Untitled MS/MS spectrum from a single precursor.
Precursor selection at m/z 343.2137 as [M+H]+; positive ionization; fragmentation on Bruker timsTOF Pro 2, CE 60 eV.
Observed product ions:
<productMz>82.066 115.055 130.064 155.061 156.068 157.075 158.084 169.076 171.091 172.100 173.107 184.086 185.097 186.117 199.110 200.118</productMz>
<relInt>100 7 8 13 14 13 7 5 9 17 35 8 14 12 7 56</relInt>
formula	C19H26N4O2
groups	amide; methoxy; tertiary amine; benzene ring; pyridine; pyrrolidine
smiles	COC1CC(C(=O)NCc2cc(N(C)C)nc3ccccc23)N(C)C1
name	(2S,4S)-N-{[2-(dimethylamino)quinolin-4-yl]methyl}-4-methoxy-1-methylpyrrolidine-2-carboxamide
